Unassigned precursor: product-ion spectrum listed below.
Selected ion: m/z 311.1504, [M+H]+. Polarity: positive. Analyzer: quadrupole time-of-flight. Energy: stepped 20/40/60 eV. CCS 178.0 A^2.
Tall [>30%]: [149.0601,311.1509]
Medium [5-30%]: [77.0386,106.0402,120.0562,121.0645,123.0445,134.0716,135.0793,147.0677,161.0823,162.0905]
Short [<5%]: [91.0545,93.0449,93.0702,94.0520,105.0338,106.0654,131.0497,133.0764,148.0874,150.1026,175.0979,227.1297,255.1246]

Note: [M+H]+ assumed; M = 311.1504 - 1.0073 = 310.1431 Da.
Taking C17H18N4O2 from the 32 candidates at 10 ppm (+0.5 ppm error, RDBE 11).
Breaking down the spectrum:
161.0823 C8H9N4+, loss of C9H10O2
149.0601 C9H9O2+, loss of C8H10N4
147.0677 C7H7N4+, loss of C10H12O2
135.0793 C9H11O+, loss of C8H8N4O
134.0716 C7H8N3+, loss of C10H11NO2
123.0445 C7H7O2+, loss of C10H12N4
77.0386 C6H5+, loss of C11H14N4O2; phenyl
Annotated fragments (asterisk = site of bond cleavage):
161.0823 *Nc1cnc2c(c1)c(C)nn2C
149.0601 *Cc1ccc2c(c1)OCCO2
Annotation: Cc1nn(C)c2ncc(NCc3ccc4c(c3)OCCO4)cc12, C17H18N4O2
